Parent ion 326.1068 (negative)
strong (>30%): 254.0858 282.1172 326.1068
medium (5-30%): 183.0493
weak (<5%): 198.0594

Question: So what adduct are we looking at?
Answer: [M-H]-
Question: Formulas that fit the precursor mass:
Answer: C15H21NO5S (+0.1 ppm), C16H23ClNO2P (-4.3 ppm), C19H13N5O (+6.3 ppm), C14H24Cl2FNO2 (-8.4 ppm); 48 CHNOPSFCl formulas within 10 ppm
Question: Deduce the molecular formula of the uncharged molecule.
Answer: C15H21NO5S
Question: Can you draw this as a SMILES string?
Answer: CC(C)c1ccc(C(=O)O)cc1S(=O)(=O)N1CCC(O)C1C
Question: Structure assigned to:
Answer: rac-3-{[(2R,3R)-3-hydroxy-2-methylpyrrolidin-1-yl]sulfonyl}-4-(propan-2-yl)benzoic acid
Question: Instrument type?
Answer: Bruker timsTOF Pro 2
Question: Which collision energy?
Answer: 20 eV
Question: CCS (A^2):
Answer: 174.5
